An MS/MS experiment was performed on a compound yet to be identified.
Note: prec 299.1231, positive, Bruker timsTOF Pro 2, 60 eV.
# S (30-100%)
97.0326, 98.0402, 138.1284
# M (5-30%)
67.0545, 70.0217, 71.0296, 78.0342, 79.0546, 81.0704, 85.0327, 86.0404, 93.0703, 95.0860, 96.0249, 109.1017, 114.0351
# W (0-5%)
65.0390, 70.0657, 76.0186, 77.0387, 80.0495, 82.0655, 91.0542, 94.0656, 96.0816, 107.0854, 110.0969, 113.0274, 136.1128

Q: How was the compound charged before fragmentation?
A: [M+H]+
Q: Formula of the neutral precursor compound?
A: C14H19FN2O2S
Q: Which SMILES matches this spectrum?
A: O=S(=O)(c1cncc(F)c1)N1CCC2(CCCCC2)C1
